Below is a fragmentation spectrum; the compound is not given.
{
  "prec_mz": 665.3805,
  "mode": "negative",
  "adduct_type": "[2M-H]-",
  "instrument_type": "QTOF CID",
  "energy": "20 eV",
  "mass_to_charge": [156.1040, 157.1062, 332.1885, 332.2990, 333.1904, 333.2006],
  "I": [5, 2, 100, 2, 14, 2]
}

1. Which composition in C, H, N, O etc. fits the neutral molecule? C19H27NO4
2. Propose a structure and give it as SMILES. COc1cccc(C(C)CC(=O)N2CCCCC2CCC(=O)O)c1
